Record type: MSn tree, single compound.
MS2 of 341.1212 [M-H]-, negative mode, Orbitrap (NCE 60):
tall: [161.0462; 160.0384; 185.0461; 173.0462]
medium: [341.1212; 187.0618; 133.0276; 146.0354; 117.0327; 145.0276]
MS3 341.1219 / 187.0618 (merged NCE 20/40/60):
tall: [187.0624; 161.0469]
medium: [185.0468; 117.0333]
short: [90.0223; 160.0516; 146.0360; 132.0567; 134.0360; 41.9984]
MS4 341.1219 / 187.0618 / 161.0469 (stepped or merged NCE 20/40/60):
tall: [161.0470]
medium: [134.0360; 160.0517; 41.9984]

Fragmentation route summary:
C18H15F2N4O-, minus C9H8F2 gives C9H7N4O-, minus C2H2 gives C7H5N4O-
FORMULA: C18H16F2N4O
SMILES: O=c1[nH]cnc2c(N3CCC(c4ccc(F)c(F)c4)CC3)nccc12
